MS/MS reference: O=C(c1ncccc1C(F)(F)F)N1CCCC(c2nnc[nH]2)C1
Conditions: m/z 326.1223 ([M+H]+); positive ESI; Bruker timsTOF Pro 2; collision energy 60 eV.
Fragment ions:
m/e;int
146.022;1000
136.088;30
126.016;182
120.057;22
108.056;28
96.056;22
